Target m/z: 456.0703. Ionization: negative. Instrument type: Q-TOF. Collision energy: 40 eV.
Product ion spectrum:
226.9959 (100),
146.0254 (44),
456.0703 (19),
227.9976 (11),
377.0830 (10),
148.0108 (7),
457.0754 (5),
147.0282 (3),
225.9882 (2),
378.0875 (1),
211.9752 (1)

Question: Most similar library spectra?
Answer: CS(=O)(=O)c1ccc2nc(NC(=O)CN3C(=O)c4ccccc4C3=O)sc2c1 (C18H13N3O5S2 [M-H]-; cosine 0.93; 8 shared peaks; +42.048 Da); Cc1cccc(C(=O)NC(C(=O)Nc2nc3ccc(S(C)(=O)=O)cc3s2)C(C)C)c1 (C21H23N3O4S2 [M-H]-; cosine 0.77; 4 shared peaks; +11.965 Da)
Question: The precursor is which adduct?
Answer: [M-H]-
Question: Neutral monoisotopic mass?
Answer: 457.0766
Question: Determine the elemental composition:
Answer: C21H19N3O5S2
Question: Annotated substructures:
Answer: amide; imide; sulfone; benzene ring; thiazole
Question: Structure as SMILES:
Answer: CC(C)C(C(=O)Nc1nc2ccc(S(C)(=O)=O)cc2s1)N1C(=O)c2ccccc2C1=O
